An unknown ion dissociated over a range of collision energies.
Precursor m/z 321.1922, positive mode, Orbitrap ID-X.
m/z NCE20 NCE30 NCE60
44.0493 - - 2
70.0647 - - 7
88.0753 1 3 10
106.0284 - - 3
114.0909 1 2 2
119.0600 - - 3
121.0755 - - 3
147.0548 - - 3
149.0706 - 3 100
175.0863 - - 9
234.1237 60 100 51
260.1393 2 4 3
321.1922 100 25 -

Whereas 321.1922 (C16H25N4O3+) is the most intense fragment under gentle conditions, 149.0706 (C8H9N2O+) prevails under harsh ones.
Adduct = [M+H]+
Formula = C16H24N4O3
Name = 2-{4-[5-(4-morpholinylcarbonyl)-2-pyridinyl]-1-piperazinyl}ethanol
Smiles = O=C(c1ccc(N2CCN(CCO)CC2)nc1)N1CCOCC1
